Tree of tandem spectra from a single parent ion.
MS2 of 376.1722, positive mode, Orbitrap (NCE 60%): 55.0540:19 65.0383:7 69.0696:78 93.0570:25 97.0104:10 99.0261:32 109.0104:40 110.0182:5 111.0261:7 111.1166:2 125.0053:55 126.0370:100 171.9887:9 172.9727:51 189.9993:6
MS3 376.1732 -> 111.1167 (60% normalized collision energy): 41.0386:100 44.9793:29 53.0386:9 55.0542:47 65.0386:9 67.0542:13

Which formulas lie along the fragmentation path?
C16H30N3O3S2+ -(C8H15N3O3S2)-> C8H15+
Question: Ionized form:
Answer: [M+NH4]+
Question: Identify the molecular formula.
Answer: C16H26N2O3S2
Question: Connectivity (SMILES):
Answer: CC(=O)NCCc1ccc(S(=O)(=O)NC2CCCCCCC2)s1
